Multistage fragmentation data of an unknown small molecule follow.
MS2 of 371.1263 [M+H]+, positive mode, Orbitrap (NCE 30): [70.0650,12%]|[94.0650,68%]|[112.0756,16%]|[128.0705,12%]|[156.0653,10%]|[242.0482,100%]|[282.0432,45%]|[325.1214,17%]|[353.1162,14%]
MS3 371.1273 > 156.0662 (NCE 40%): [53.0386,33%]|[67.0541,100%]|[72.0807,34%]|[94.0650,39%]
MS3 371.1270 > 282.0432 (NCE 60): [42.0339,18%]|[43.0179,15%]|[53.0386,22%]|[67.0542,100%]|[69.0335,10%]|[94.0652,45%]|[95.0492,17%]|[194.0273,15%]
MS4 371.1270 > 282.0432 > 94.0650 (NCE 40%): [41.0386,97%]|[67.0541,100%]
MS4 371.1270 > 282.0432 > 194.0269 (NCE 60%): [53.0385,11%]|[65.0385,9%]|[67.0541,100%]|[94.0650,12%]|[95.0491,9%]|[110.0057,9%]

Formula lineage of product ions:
C16H23N2O6S+ -(C9H13NO3S)-> C7H10NO3+
C16H23N2O6S+ -(C4H11NO)-> C12H12NO5S+ -(C6H4O5S)-> C6H8N+
C16H23N2O6S+ -(C4H11NO)-> C12H12NO5S+ -(C3H4O3)-> C9H8NO2S+
What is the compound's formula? C16H22N2O6S
Structure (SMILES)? Cc1oc(C(=O)N2CCCC(C(=O)O)C2)cc1S(=O)(=O)N1CCCC1
